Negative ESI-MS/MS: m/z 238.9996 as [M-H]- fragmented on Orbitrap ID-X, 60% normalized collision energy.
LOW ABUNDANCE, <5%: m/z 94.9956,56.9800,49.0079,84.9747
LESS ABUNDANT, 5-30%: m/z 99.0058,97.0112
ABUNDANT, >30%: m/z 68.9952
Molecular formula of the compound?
C8H7F3O3S
Molecular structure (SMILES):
O=C(O)c1ccc(COCC(F)(F)F)s1
